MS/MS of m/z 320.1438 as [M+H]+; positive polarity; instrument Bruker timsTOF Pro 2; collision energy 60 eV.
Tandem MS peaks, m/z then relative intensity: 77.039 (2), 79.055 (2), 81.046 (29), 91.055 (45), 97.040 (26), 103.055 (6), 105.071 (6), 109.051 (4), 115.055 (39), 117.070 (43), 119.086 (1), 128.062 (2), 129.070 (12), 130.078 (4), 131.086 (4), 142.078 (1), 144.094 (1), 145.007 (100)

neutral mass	319.1354
fragments	145.007 C4H5N2O2S+, 129.070 C10H9+, 117.070 C9H9+, 115.055 C9H7+, 105.071 C8H9+, 103.055 C8H7+, 91.055 C7H7+, 81.046 C4H5N2+
formula	C16H21N3O2S
rdbe	8
groups	sulfonamide; benzene ring; pyrrolidine; pyrazole
smiles	Cn1cc(S(=O)(=O)N2CCC(c3ccccc3)C2(C)C)cn1
